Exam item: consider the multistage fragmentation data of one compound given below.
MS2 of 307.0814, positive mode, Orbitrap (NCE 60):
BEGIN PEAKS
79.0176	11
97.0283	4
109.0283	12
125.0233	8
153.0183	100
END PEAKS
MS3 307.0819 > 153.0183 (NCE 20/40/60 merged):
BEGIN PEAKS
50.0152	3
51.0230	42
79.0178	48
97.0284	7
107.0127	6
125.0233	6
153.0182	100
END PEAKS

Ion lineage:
C15H15O7+ -(C8H10O3)-> C7H5O4+
ADDUCT	[M+H]+
FORMULA	C15H14O7
SMILES	CCOC(=O)c1ccc(CC(=O)c2ccc(O)c(O)c2O)o1
